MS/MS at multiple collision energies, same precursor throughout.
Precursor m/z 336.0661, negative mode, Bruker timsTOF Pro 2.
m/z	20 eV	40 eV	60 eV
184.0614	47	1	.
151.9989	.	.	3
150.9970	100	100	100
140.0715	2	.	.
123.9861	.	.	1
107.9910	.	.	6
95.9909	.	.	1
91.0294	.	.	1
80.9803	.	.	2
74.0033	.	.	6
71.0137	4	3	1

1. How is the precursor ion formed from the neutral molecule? [M-H]-
2. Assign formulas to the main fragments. 184.0614 C8H10NO4-, 150.9970 C6H3N2OS-
3. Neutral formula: C14H15N3O5S
4. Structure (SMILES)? O=C(O)C1COCCN1C(=O)CCn1cnc2sccc2c1=O
